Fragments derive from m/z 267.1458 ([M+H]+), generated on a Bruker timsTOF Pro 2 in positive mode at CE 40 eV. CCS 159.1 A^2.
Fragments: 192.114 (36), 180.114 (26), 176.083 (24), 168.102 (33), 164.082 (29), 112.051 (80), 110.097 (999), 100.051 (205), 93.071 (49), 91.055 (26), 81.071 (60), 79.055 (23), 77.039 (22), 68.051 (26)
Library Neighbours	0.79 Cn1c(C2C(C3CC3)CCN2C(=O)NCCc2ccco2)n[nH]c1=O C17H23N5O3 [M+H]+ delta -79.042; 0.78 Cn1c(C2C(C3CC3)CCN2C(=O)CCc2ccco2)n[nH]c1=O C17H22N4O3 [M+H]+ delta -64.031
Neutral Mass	266.1379
Formula	C12H18N4O3
Smiles	C1CN(C(=O)CO)C(c2n[nH]c(=O)n2C)C1C1CC1
